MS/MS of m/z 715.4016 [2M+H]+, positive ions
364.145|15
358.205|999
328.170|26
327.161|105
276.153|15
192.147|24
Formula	C19H24FN5O
Instrument	Bruker timsTOF Pro 2
Collision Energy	40 eV
Ccs	252.6
